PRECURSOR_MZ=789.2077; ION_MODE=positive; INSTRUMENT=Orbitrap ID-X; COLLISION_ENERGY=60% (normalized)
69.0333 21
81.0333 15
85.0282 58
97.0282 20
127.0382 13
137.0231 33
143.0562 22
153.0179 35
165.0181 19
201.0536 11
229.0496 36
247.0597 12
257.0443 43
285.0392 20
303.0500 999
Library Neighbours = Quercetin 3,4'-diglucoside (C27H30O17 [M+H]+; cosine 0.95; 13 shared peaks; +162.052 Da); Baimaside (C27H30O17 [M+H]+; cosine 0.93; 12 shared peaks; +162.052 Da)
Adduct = [M+H]+
Formula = C33H40O22
Fragments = 303.0500 C15H11O7+; 257.0443 C14H9O5+; 153.0179 C7H5O4+; 137.0231 C7H5O3+; 85.0282 C4H5O2+
Class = Flavonoids
Np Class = Shikimates and Phenylpropanoids > Flavonoids > Flavonols
Groups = phenol; alcohol; glycoside; benzene ring
Smiles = O=c1c(OC2OC(CO)C(O)C(O)C2O)c(-c2ccc(O)c(O)c2)oc2cc(OC3OC(COC4OC(CO)C(O)C(O)C4O)C(O)C(O)C3O)cc(O)c12
Name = Quercetin 3-O-beta-D-glucose-7-O-beta-D-gentiobioside
Reported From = Gleditsia triacanthos
